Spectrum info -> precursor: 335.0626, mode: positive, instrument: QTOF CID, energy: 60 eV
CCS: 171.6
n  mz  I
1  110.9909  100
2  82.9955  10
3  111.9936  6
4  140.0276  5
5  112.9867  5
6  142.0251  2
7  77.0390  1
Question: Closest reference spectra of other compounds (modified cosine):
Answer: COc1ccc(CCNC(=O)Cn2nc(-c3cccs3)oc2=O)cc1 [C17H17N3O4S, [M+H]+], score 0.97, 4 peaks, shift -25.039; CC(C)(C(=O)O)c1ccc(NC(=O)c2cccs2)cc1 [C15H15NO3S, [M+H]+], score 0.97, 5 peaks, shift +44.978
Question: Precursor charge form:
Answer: [M+H]+
Question: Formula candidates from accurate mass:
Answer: C12H16FN2O4PS (+0.2 ppm), C16H15ClN2O2S (+3.1 ppm), C9H12ClFN8OS (+7.8 ppm); 109 CHNOPSFCl formulas within 10 ppm
Question: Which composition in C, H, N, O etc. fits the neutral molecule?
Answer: C16H15ClN2O2S
Question: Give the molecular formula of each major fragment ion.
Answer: 140.0276 C7H7ClN+; 110.9909 C5H3OS+; 82.9955 C4H3S+
Question: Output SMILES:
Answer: Clc1ccccc1N1CCC(N(C)C(=O)c2cccs2)C1=O
